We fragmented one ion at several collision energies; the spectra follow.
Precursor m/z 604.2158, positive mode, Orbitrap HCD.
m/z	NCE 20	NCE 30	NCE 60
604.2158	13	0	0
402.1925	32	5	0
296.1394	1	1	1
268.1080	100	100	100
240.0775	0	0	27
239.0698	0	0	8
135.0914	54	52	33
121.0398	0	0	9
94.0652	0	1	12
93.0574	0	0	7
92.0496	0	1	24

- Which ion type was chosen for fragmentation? [M+H]+
- Note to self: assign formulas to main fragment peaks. 402.1925 C23H24N5O2+, 268.1080 C15H14N3O2+, 135.0914 C8H11N2+, 94.0652 C6H8N+, 92.0496 C6H6N+
- what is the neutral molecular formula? C32H28F3N5O4
- SMILES: CCOc1ccc(-n2c(C(C)N(Cc3cccnc3)C(=O)Cc3ccc(OC(F)(F)F)cc3)nc3ncccc3c2=O)cc1
